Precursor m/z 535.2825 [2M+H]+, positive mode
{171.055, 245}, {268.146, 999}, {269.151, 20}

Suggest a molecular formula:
C16H17N3O
Functional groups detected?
amide; benzene ring; pyrrolidine; pyrazole
SMILES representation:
O=C(c1ccccc1-n1cccn1)N1C2CCC1CC2
Instrument:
Bruker timsTOF Pro 2
Which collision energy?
20 eV
CCS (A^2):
219.6
